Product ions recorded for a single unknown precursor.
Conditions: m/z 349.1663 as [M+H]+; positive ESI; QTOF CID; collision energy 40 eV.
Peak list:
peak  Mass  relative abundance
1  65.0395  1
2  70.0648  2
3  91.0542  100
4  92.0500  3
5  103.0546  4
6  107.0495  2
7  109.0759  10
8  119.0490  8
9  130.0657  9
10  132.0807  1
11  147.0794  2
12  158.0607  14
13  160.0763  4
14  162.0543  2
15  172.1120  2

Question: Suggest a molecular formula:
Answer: C20H20N4O2
Question: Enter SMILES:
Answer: O=C(c1cn(Cc2ccccc2)nn1)N1CCC(Oc2ccccc2)C1
